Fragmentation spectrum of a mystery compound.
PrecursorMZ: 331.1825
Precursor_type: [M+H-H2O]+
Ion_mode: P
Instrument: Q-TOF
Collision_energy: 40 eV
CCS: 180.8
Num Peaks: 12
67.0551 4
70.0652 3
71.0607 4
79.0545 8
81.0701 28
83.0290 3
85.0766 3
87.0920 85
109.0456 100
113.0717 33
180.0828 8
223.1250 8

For [M+H-H2O]+ the neutral molecule weighs 331.1825 + 17.0033 = 348.1858.
Accurate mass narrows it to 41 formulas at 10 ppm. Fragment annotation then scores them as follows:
C16H26F2N2O4 -0.8 ppm, 100%
C19H25FN2O3 +2.5 ppm, 100%
C12H22F2N8O2 +6.9 ppm, 100%
Coverage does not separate C19H25FN2O3 from C16H26F2N2O4; the formula is C19H25FN2O3 (+2.5 ppm, RDBE 8).
Fragment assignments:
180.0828 C10H11FNO+, loss of C9H13NO
113.0717 C5H9N2O+, loss of C14H15FO
109.0456 C7H6F+, loss of C12H18N2O2; fluorobenzyl
87.0920 C4H11N2+, loss of C15H13FO2
81.0701 C6H9+, loss of C13H15FN2O2
Substructures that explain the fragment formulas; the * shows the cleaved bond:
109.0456 *Cc1ccc(F)cc1
87.0920 *N1CCN(*)CC1
81.0701 *CC1(*)CCCC1
The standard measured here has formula C19H25FN2O3 and structure O=C(Cc1ccc(F)cc1)N1CCN(C(=O)CC2(O)CCCC2)CC1.
